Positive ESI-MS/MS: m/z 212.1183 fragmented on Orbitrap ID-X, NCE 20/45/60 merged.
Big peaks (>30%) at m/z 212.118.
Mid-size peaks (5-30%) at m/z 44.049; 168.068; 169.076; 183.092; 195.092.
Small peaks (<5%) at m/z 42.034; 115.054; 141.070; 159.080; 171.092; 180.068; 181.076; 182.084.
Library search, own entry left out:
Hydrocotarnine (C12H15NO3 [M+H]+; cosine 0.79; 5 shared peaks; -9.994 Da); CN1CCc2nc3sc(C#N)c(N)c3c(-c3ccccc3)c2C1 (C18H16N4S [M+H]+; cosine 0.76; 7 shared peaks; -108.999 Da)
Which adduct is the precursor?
[M+H]+
Monoisotopic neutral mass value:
211.1109
Molecular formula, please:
C13H13N3
Can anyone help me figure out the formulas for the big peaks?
195.092 C13H11N2+, 183.092 C12H11N2+, 169.076 C11H9N2+, 168.068 C11H8N2+, 44.049 C2H6N+
So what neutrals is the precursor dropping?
H3N (ammonia) to 195.092
What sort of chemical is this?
Organoheterocyclic compounds > Benzazepines
Structure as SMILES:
c1cnc2cc3c(cc2n1)C1CNCC3C1
Proposed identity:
Varenicline
